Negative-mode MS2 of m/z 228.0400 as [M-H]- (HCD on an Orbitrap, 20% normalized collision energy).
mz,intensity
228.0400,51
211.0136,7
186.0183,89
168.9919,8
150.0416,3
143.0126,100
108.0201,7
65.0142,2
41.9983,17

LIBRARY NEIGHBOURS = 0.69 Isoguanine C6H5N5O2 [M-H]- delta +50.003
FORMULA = C6H8ClN7O
FRAGMENTS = 211.0136 C6H4ClN6O-; 168.9919 C5H2ClN4O-; 143.0126 C4H4ClN4-; 41.9983 CNO-
NEUTRAL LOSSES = H3N (ammonia) to 211.0136
DIAGNOSTIC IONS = 41.9983 = cyanate
SMILES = NC(N)=NC(=O)c1nc(Cl)c(N)nc1N
NAME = Amiloride
